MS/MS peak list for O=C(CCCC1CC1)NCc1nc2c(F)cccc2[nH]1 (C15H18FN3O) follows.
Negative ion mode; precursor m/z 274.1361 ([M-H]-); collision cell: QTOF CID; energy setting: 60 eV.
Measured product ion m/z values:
88.0201 ... 4.0 | 115.0310 ... 28.4 | 135.0369 ... 89.1 | 148.0445 ... 100.0 | 164.0629 ... 20.8
